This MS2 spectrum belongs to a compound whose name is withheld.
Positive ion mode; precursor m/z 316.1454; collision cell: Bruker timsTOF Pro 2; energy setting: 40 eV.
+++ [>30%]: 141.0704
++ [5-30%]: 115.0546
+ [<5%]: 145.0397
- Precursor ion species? [M+H]+
- What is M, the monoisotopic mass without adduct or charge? 315.1372
- Key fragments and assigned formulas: 141.0704 C11H9+
- What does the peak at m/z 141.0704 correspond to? C11H9+
- Write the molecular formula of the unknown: C20H17N3O
- Annotation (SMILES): CN(Cc1cccc2ccccc12)c1cc(=O)n2ccccc2n1
- Can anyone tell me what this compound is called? 2-{methyl[(naphthalen-1-yl)methyl]amino}-4H-pyrido[1,2-a]pyrimidin-4-one
